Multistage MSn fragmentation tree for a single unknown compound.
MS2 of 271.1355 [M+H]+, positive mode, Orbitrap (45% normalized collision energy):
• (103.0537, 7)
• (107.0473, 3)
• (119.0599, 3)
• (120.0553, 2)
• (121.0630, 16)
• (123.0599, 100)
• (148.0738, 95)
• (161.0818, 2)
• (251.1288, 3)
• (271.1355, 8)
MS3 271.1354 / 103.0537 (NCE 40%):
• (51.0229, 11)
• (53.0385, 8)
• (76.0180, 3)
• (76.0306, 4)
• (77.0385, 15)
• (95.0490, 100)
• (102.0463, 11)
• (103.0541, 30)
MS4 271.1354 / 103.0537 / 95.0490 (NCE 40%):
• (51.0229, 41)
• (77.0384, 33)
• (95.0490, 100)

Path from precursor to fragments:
C15H16FN4+, minus C7H9FN4 gives C8H7+
Molecular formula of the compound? C15H15FN4. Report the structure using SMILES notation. Cc1ccc(F)c(CNc2cnc3n[nH]c(C)c3c2)c1.
